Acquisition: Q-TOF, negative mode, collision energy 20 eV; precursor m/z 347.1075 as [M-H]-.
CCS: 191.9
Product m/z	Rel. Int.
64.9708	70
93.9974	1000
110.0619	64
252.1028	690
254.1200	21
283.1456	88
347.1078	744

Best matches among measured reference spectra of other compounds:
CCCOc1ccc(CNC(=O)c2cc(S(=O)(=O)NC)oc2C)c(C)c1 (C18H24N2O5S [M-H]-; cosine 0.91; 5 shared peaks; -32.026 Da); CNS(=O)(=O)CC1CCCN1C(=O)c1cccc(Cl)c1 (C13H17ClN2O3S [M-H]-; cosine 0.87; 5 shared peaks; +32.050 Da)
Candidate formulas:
C17H20N2O4S (+1.1 ppm), C20H16F4O (+3.0 ppm), C11H25ClN2O6S (+7.4 ppm); 92 CHNOPSFCl formulas within 10 ppm
Which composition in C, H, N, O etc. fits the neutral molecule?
C17H20N2O4S
Ion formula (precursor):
C17H19N2O4S-
Write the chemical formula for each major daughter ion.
252.1028 C16H14NO2-, 93.9974 CH4NO2S-, 64.9708 HO2S-
Predicted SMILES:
CNS(=O)(=O)c1cc(C(=O)NCC2(c3ccccc3)CC2)c(C)o1
